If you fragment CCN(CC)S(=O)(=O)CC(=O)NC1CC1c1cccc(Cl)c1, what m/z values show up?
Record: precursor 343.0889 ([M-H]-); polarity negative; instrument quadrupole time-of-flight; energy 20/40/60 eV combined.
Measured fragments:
strong (>30%): 192.022 [C10H7ClNO-] 150.060 [C5H12NO2S-] 78.986 [CH3O2S-] 122.028 [C3H8NO2S-] 136.044 [C4H10NO2S-]
medium (5-30%): 222.032 270.000 [C11H9ClNO3S-] 63.963 [O2S-] 343.090 [C15H20ClN2O3S-]
weak (<5%): 206.037 [C11H9ClNO-] 107.005 [C2H5NO2S-]
CCS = 182.3
